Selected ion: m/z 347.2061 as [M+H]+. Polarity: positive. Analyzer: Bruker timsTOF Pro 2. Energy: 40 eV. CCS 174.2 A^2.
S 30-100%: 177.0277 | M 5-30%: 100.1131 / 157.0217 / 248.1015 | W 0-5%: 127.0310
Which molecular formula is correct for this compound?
C16H25F3N4O
Structure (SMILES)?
CC1CCCN(C(C)(C)CNC(=O)c2ccnn2CC(F)(F)F)C1
